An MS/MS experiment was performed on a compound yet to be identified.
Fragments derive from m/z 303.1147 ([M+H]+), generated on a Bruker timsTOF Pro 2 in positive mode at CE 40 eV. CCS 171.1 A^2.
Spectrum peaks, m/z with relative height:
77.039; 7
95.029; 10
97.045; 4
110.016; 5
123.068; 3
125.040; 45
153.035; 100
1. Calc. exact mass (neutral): 302.1067
2. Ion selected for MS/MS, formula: C16H16FN2O3+
3. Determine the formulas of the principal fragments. 153.035 C8H6FO2+; 125.040 C7H6FO+; 110.016 C6H3FO+; 95.029 C6H4F+; 77.039 C6H5+
4. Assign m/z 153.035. C8H6FO2+
5. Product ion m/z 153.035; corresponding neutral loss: C8H10N2O
6. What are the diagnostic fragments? 77.039 = phenyl
7. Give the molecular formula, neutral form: C16H15FN2O3
8. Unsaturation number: 10
9. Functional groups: amide, methoxy, benzene ring, pyridine, aryl fluoride
10. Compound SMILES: COc1cc(C(=O)N2CCOc3ncc(C)cc32)ccc1F
